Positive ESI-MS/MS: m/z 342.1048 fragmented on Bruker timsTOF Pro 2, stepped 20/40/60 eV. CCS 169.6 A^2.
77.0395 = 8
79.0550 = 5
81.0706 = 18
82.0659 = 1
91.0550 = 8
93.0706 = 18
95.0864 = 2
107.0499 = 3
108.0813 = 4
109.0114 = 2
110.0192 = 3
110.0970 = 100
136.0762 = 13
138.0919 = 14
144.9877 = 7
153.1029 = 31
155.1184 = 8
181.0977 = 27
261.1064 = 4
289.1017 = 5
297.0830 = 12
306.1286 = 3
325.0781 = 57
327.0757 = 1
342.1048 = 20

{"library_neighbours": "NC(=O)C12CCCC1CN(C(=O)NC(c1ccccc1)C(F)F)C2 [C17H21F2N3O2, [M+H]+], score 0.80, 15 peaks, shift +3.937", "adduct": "[M+H]+", "neutral_mass": "341.0965", "formula": "C15H20ClN3O2S", "smiles": "NC(=O)C12CCCC1CN(C(=O)NCCc1ccc(Cl)s1)C2"}
